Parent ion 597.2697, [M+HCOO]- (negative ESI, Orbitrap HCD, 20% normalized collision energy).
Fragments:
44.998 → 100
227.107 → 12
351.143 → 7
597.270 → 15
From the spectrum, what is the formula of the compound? C32H40O8. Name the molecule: Handelin. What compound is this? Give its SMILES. C=C1C(=O)OC2C1CCC(C)(O)C13C=CC(C)(C21)C1(C3)C(=O)OC2C3C(C)=CCC3C(C)(O)CC(OC(C)=O)C21. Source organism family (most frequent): Asteraceae.
